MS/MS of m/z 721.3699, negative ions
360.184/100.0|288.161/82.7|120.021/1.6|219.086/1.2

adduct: [2M-H]-
formula: C20H27NO5
rdbe: 8
smiles: O=C(O)CCN(C(=O)c1ccc(OC2CCCC2)cc1)C1CCOCC1
name: 3-{1-[4-(cyclopentyloxy)phenyl]-N-(oxan-4-yl)formamido}propanoic acid
instrument: Bruker timsTOF Pro 2
collision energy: stepped 20/40/60 eV
ccs: 273.3
